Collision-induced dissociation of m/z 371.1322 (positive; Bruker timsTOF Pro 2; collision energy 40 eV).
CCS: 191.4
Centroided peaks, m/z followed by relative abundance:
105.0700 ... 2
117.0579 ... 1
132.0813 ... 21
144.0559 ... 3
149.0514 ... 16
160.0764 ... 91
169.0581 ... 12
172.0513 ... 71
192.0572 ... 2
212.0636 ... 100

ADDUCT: [M+H]+
FORMULA: C19H16F2N4O2
SMILES: c1cc(C(C)NC(=O)c2c(C(F)F)nc3ccccn23)cc2c1NC(=O)C2
